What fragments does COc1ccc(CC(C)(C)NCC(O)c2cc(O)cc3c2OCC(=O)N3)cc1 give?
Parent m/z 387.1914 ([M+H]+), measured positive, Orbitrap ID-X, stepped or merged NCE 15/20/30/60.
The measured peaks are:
55.0540[0.06], 91.0538[0.05], 106.0647[0.03], 109.0644[0.05], 121.0644[1.00], 134.0596[0.22], 135.0801[0.08], 162.0546[0.34], 163.1114[0.90], 164.0338[0.02], 190.0495[0.11], 207.0760[0.73], 225.0867[0.23], 387.1905[0.11]
